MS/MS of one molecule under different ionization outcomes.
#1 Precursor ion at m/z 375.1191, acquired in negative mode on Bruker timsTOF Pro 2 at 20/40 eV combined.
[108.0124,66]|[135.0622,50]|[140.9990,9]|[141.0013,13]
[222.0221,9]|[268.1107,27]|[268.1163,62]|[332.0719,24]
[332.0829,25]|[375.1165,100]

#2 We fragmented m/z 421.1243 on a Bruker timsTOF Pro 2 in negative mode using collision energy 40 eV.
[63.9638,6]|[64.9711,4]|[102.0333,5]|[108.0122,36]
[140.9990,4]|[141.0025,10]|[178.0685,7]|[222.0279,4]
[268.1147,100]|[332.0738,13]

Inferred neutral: 376.1264 from 375.1191 as [M-H]-; 376.1261 from 421.1243 as [M+HCOO]-
FORMULA	C19H21FN2O3S
FRAGMENTS	from the [M+HCOO]- precursor, 268.1147 C17H15FNO-, 108.0122 C2H6NO2S-, 102.0333 C7H4N-, 64.9711 HO2S-, 63.9638 O2S-
SMILES	CN(C)S(=O)(=O)c1ccccc1CNC(=O)C1CC1c1ccc(F)cc1
